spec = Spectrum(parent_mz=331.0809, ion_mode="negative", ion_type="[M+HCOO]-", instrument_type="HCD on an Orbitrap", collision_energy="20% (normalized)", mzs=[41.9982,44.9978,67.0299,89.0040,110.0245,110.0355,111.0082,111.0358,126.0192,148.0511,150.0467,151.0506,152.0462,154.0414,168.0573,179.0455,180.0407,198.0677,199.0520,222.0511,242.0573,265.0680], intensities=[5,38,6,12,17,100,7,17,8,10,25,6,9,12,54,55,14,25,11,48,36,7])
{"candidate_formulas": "C17H15FOS (-0.2 ppm), C10H23O3PS2 (+0.3 ppm), C9H11FN6O4 (+0.4 ppm), C10H7FN10 (-4.3 ppm), C12H15F5S (+4.3 ppm); 22 CHNOPSFCl formulas within 5 ppm", "formula": "C9H11FN6O4", "fragments": "222.0511 C9H8N3O4-, 168.0573 C7H7FN3O-, 110.0355 C4H4N3O-", "rdbe": "7", "name": "Azvudine", "smiles": "[N-]=[N+]=NC1(CO)OC(n2ccc(N)nc2=O)C(F)C1O"}
